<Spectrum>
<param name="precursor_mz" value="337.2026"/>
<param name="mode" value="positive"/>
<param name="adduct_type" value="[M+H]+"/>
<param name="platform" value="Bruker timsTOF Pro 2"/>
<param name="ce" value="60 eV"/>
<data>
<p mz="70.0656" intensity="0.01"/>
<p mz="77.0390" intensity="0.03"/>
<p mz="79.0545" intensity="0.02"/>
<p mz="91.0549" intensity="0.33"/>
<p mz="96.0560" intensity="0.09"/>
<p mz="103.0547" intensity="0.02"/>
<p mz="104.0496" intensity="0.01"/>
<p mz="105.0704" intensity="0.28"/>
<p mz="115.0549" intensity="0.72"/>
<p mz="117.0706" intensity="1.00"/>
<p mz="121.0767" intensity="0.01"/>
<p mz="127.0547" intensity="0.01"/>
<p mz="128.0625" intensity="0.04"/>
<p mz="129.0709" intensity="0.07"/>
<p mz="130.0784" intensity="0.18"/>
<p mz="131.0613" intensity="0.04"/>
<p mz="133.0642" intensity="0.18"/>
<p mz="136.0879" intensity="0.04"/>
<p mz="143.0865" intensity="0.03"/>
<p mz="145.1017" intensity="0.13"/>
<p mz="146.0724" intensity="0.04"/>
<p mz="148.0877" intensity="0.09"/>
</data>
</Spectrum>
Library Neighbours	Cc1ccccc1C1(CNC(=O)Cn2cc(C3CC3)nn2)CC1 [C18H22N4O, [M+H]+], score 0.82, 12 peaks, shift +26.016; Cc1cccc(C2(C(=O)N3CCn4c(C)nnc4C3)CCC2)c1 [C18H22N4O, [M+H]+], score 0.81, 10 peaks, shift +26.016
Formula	C20H24N4O
Smiles	Cc1ccccc1C1(C(=O)N2CCCC2c2ccc(N)nn2)CCC1
